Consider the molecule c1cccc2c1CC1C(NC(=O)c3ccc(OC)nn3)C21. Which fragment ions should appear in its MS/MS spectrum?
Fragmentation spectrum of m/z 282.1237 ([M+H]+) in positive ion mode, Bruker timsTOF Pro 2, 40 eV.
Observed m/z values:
<81.034, 2.2> "C5H5O+"; <81.045, 8.6> "C4H5N2+"; <82.029, 5.7> "C4H4NO+"; <83.024, 2.2>; <109.040, 37.1> "C5H5N2O+"; <117.070, 8.0> "C9H9+"; <127.055, 13.2> "C10H7+"; <128.062, 31.4> "C10H8+"; <129.070, 100.0> "C10H9+"; <137.035, 46.8> "C6H5N2O2+"; <166.062, 7.6> "C7H8N3O2+"
CCS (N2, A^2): 160.5
